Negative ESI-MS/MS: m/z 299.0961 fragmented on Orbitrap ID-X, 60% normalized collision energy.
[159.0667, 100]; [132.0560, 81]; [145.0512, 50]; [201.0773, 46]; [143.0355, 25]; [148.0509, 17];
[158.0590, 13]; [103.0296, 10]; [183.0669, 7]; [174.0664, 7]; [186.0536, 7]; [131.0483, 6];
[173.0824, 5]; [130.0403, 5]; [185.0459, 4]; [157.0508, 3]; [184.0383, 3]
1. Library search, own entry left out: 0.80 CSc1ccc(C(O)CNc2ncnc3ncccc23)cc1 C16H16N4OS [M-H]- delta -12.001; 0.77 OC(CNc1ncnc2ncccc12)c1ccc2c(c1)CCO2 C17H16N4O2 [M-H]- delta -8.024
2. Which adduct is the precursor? [M-H]-
3. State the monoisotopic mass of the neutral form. 300.1045
4. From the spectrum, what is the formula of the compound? C15H16N4OS
5. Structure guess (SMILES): CC(O)(CNc1ncnc2cnccc12)Cc1ccsc1
